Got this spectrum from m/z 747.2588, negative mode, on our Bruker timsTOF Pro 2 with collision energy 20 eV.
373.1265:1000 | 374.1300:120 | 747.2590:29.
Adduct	[2M-H]-
Neutral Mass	374.1334
Formula	C16H26N2O4S2
Precursor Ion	C32H51N4O8S4-
